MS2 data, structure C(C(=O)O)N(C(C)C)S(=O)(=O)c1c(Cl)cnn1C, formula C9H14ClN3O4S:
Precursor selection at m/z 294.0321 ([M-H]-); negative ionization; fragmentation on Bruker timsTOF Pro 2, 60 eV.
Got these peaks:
72.972	85
87.996	100
115.007	17	C4H4ClN2-
